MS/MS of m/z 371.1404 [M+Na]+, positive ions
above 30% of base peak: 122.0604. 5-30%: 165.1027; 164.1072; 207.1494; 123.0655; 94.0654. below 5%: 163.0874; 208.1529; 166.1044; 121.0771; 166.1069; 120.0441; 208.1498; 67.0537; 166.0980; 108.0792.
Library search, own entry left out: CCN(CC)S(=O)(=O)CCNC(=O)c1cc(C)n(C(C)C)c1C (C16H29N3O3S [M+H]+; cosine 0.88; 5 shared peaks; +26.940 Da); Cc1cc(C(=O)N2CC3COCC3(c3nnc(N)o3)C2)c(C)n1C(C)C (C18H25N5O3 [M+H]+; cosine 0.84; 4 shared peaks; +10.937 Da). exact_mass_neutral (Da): 348.1508. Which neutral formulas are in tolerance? C18H24N2O3S (+1.2 ppm), C15H22F6O2 (-3.5 ppm), C20H25ClO3 (+5.6 ppm); 67 CHNOPSFCl formulas within 10 ppm. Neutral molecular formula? C18H24N2O3S. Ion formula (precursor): C18H24N2NaO3S+. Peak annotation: 207.1494 C12H19N2O+; 165.1027 C9H13N2O+; 164.1072 C10H14NO+; 122.0604 C7H8NO+; 94.0654 C6H8N+. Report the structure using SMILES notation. Cc1cc(C(=O)NCCS(=O)(=O)c2ccccc2)c(C)n1C(C)C. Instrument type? Bruker timsTOF Pro 2. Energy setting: 60 eV. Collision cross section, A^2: 194.2.
